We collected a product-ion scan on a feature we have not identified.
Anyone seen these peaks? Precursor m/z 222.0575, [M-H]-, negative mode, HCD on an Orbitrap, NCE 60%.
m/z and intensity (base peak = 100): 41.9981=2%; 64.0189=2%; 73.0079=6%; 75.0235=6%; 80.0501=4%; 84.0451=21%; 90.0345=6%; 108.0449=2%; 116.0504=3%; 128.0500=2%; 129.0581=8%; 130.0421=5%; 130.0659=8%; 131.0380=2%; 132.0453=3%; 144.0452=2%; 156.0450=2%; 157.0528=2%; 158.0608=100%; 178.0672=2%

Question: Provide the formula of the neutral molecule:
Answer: C11H10FNO3
Question: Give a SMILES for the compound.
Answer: O=C(O)c1cc(N2CCCC2=O)ccc1F
